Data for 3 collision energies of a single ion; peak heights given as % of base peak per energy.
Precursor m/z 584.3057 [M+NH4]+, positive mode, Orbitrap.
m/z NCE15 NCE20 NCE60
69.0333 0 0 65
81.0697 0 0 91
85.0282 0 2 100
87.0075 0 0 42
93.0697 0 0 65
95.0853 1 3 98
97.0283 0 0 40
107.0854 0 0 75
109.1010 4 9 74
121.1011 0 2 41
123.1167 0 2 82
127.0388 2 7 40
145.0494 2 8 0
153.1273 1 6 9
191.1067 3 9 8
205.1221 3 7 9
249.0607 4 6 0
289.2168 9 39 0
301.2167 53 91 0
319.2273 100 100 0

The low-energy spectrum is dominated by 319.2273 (C20H31O3+), the high-energy spectrum by 85.0282 (C4H5O2+).
1. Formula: C29H42O11
2. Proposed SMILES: C=C1CCC2C(C)(COC3OC(COC(=O)CC(=O)O)C(O)C(O)C3O)CCCC2(C)C1CCC1=CCOC1=O
